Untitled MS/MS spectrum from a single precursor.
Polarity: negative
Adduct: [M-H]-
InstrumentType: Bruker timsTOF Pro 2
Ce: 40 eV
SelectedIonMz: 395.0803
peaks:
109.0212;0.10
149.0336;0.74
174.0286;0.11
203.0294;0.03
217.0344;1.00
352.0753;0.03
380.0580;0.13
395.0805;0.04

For [M-H]- the neutral molecule weighs 395.0803 + 1.0073 = 396.0876.
210 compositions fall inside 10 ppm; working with C17H15F3N4O2S (+2.0 ppm; RDBE 11).
Top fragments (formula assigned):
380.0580 C16H11F3N4O2S-, loss of a methyl radical (CH3)
174.0286 C6H3F3N3-, loss of C11H11NO2S
149.0336 C5H4F3N2-, loss of C12H10N2O2S
109.0212 C5H2FN2-, loss of C12H12F2N2O2S
Structure: COc1ccc(-c2nc(NC(=O)c3cn(C)nc3C(F)(F)F)sc2C)cc1 (C17H15F3N4O2S).
Be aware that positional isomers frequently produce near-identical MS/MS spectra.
